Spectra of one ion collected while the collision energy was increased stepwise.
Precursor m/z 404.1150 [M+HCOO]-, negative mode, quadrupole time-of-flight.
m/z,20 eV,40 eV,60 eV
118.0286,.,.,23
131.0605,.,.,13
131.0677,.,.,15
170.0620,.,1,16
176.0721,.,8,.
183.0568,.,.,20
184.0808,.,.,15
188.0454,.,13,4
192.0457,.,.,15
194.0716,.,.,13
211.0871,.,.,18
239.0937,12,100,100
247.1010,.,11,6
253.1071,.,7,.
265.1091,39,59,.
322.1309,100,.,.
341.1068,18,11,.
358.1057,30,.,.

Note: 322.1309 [C17H16N5O2-] is the top peak at low CE, replaced by 239.0937 [C13H11N4O-] once the energy is high.
Annotated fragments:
358.1057 C17H17ClN5O2-, 322.1309 C17H16N5O2-, 265.1091 C15H13N4O-, 239.0937 C13H11N4O-
Determine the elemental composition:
C17H18ClN5O2
Molecular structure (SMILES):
CNC(=O)C1Cn2c(C)nnc2CN1Cc1c(Cl)oc2ccccc12
